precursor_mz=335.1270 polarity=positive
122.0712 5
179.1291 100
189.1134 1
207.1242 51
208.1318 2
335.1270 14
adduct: [M+H]+
formula: C16H19ClN4O2
precursor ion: C16H20ClN4O2+
groups: amide, benzene ring, pyrazole, aryl chloride
smiles: Cc1c(C=NNC(=O)C(C)(C)Oc2ccc(Cl)cc2)cnn1C
instrument: Orbitrap ID-X
collision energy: 15% (normalized)
